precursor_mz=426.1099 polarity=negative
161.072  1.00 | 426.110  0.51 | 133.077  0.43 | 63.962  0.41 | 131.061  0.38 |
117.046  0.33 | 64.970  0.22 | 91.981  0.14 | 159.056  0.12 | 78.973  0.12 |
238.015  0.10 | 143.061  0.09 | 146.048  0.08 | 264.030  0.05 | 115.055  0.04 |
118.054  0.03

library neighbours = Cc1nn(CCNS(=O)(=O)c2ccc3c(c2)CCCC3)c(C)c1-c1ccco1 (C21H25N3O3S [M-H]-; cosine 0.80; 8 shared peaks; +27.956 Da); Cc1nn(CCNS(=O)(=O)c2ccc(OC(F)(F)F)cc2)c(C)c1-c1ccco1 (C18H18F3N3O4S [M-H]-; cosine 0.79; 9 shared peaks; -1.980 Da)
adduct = [M-H]-
candidate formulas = C23H23FNO2PS (+0.1 ppm), C19H20F3N3O3S (-1.3 ppm), C22H19F2N3O2S (+1.3 ppm), C14H23F6N3OS2 (-3.5 ppm); 113 CHNOPSFCl formulas within 5 ppm
formula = C19H20F3N3O3S
precursor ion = C19H19F3N3O3S-
fragments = 161.072 C9H9N2O-, 133.077 C8H9N2-, 131.061 C8H7N2-, 117.046 C7H5N2-, 63.962 O2S-
smiles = c1cc(CS(=O)(=O)NCCn2nc(C)c(-c3ccco3)c2C)ccc1C(F)(F)F
instrument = Orbitrap ID-X, MSn scans merged into one pseudo-MS2
collision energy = stepped or merged NCE 20/40/45/60
